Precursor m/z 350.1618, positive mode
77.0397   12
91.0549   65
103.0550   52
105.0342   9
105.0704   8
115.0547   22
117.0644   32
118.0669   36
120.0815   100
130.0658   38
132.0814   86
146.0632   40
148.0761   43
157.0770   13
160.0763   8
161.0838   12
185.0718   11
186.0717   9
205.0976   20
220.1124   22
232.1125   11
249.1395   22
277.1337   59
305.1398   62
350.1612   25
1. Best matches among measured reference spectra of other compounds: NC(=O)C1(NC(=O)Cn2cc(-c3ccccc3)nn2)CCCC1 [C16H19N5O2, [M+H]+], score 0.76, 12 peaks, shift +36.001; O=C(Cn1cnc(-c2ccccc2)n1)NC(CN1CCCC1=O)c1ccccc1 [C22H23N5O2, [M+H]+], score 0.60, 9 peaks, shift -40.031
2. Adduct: [M+H]+
3. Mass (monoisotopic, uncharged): 349.1539
4. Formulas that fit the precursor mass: C19H19N5O2 (+1.9 ppm), C11H20F5N5O2 (+2.3 ppm), C9H25FN5O6P (+5.4 ppm); 55 CHNOPSFCl formulas within 10 ppm
5. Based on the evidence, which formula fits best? C19H19N5O2
6. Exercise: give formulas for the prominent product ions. 305.1398 C18H17N4O+; 148.0761 C9H10NO+; 132.0814 C9H10N+; 130.0658 C9H8N+; 120.0815 C8H10N+; 118.0669 C8H8N+; 103.0550 C8H7+; 91.0549 C7H7+
7. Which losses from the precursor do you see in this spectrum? CH3NO (formamide (or NH3 + CO)) to 305.1398
8. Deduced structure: n1nc(-c2ccccc2)cn1CC(=O)NC(Cc1ccccc1)C(N)=O
9. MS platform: Bruker timsTOF Pro 2
10. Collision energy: 20/40/60 eV combined
11. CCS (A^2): 187.5
